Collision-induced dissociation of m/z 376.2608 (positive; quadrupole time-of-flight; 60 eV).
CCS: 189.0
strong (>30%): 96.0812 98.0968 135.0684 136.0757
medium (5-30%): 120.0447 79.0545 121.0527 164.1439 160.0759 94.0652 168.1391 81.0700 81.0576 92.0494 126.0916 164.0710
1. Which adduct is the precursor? [M+H]+
2. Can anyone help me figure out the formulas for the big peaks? 164.1439 C11H18N+, 136.0757 C8H10NO+, 135.0684 C8H9NO+, 121.0527 C7H7NO+, 120.0447 C7H6NO+, 98.0968 C6H12N+, 96.0812 C6H10N+, 79.0545 C6H7+
3. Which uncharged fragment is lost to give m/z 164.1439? C10H16N2O3
4. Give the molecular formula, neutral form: C21H33N3O3
5. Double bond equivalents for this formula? 7
6. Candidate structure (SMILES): COc1ccc(C(=O)N(C)C)cc1NCC1CCN(C(=O)CC(C)C)CC1
